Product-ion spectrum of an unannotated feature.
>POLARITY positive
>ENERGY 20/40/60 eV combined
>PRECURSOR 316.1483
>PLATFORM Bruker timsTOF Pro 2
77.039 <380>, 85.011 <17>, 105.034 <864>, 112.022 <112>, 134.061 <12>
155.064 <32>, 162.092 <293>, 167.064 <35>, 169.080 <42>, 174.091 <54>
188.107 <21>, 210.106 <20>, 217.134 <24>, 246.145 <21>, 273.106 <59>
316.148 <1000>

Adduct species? [M+H]+. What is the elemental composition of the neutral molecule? C17H21N3OS. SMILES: O=C(c1ccccc1)N1CCCN(CCc2cscn2)CC1. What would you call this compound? 1-benzoyl-4-[2-(1,3-thiazol-4-yl)ethyl]-1,4-diazepane.
